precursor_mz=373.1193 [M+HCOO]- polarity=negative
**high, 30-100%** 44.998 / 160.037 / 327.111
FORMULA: C21H16N2O2
SMILES: O=C(NCc1cncc(-c2ccco2)c1)c1cccc2ccccc12
INSTRUMENT: Orbitrap ID-X
COLLISION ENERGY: NCE 20
